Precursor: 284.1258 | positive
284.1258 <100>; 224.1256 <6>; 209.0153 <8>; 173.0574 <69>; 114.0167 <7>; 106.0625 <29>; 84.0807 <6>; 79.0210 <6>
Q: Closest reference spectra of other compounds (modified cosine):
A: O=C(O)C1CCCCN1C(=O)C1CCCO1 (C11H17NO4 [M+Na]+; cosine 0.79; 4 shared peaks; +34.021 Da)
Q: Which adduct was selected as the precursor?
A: [M+Na]+
Q: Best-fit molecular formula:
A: C15H19NO3
Q: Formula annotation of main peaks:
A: 106.0625 C5H9NNa+; 84.0807 C5H10N+
Q: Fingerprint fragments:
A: 84.0807 = tetrahydropyridinium (piperidine type)
Q: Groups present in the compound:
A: carboxylic acid; amide; benzene ring; piperidine
Q: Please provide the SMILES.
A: C1CCN(C(=O)c2cc(C)cc(C)c2)C(C(=O)O)C1
Q: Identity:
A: 1-(3,5-DIMETHYLBENZOYL)PIPERIDINE-2-CARBOXYLIC ACID
Q: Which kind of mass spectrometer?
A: Orbitrap ID-X
Q: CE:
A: NCE 20
